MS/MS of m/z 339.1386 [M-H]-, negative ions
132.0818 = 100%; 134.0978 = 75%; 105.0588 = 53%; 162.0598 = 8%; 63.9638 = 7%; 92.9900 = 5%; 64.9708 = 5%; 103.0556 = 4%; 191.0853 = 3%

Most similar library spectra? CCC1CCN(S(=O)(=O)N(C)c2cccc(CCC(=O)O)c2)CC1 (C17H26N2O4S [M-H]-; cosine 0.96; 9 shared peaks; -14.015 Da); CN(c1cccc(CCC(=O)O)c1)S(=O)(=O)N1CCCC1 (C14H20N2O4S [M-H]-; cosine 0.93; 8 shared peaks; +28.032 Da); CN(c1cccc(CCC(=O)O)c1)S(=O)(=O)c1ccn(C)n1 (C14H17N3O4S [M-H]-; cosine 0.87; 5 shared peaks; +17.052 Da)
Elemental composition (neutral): C16H24N2O4S
Annotate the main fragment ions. 134.0978 C9H12N-; 132.0818 C9H10N-; 105.0588 C7H7N-
Structure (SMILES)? CN(c1cccc(CCC(=O)O)c1)S(=O)(=O)N1CCCCCC1
Instrument: Bruker timsTOF Pro 2
Energy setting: 60 eV
CCS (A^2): 174.5
